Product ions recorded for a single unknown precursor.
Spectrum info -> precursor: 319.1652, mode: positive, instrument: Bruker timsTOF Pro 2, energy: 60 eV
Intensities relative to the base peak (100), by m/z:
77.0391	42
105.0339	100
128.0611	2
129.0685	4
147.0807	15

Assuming [M+H]+, subtracting the adduct gives 319.1652 - 1.0073 = 318.1579 Da for the neutral.
Formula: C17H22N2O4, -0.1 ppm, RDBE 8 (one of 34 candidates at 10 ppm).
Fragments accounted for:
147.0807 C10H11O+, loss of C7H12N2O3
129.0685 C10H9+, loss of C7H14N2O4
105.0339 C7H5O+, loss of C10H18N2O3
77.0391 C6H5+, loss of C11H18N2O4; phenyl
Putative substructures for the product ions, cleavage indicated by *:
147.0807 *C1(c2ccccc2)CCCO1
77.0391 *c1ccccc1
All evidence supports C17H22N2O4 with the connectivity C1CCC(C(=O)N2CC(NC(=O)COC)C2)(c2ccccc2)O1.
